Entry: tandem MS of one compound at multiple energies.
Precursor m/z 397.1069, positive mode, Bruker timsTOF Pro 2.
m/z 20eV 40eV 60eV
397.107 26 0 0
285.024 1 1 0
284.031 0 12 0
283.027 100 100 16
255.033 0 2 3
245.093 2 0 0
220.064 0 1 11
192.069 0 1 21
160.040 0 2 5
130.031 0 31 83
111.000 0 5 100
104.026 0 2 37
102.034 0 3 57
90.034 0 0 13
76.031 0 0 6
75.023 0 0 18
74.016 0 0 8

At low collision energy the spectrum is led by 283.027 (C15H8ClN2O2+); at high energy, 111.000 (C6H4Cl+) takes over.
1. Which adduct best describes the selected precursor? [M+H]+
2. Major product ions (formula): 283.027 C15H8ClN2O2+; 192.069 C13H8N2+; 111.000 C6H4Cl+; 102.034 C7H4N+; 90.034 C6H4N+; 75.023 C6H3+
3. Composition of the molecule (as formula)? C20H17ClN4O3
4. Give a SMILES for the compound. CNC(=O)C1CN(C(=O)c2ccccc2-c2nc(-c3cccc(Cl)c3)no2)C1
